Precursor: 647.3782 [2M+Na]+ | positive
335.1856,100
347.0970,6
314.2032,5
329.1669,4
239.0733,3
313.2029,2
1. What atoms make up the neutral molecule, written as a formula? C18H24N4O
2. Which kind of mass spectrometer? Bruker timsTOF Pro 2
3. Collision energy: 20/40/60 eV combined
4. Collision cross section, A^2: 242.6
